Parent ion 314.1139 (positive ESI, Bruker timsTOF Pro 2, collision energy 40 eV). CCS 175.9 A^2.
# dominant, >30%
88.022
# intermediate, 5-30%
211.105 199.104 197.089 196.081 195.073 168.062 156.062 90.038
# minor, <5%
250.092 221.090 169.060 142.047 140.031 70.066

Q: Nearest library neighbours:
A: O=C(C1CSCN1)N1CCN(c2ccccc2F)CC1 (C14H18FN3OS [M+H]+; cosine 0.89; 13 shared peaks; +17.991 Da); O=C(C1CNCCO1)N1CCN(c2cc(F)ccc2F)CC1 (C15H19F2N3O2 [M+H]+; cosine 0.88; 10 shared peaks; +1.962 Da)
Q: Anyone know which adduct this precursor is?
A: [M+H]+
Q: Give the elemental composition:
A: C14H17F2N3OS
Q: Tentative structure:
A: O=C(C1CSCN1)N1CCN(c2cc(F)ccc2F)CC1
